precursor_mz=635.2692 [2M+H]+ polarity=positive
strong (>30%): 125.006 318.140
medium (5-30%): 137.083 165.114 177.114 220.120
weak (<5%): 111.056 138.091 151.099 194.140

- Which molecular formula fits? C15H19N5OS
- Report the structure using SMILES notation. Cc1ccc(C(=O)N2CC(N3CCn4c(C)nnc4C3)C2)s1
- Putative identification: 3-{3-methyl-5H,6H,7H,8H-[1,2,4]triazolo[4,3-a]pyrazin-7-yl}-1-(5-methylthiophene-2-carbonyl)azetidine
- MS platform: Bruker timsTOF Pro 2
- CE: 60 eV
- CCS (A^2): 232.5
